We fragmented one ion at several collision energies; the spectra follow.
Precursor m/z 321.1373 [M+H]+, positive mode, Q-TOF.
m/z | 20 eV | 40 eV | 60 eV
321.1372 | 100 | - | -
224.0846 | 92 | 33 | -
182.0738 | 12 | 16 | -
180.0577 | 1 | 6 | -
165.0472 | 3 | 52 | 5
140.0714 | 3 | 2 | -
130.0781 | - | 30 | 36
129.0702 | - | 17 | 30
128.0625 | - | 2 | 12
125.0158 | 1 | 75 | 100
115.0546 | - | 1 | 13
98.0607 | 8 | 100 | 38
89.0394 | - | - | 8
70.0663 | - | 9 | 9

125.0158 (C7H6Cl+) becomes the base peak at high energy, while 321.1372 (C17H22ClN2O2+) holds that role at low energy.
{"formula": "C17H21ClN2O2", "name": "6-(2-{3-[(2-chlorophenyl)methyl]azetidin-1-yl}-2-oxoethyl)piperidin-2-one", "smiles": "O=C1CCCC(CC(=O)N2CC(Cc3ccccc3Cl)C2)N1"}
